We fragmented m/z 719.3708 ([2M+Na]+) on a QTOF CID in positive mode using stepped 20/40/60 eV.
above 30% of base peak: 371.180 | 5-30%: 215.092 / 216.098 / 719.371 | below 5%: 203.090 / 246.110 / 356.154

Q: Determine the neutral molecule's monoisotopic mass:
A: 348.1910
Q: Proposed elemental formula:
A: C16H24N6O3
Q: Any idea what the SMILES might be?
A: COC1CC(c2nc(C)n[nH]2)N(C(=O)COc2c(C)nn(C)c2C)C1
